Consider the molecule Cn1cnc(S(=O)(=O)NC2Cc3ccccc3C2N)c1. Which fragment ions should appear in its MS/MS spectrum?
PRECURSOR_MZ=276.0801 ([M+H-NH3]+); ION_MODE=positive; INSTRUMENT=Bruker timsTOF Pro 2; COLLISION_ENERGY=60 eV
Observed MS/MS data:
Dominant, > 30 %: 130.065	81.045	103.055	82.053
Intermediate, 5–30 %: 77.039	115.054	127.053	143.075
Minor, ≤ 5 %: 102.047	131.074	128.064	91.053
Ion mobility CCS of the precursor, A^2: 167.0
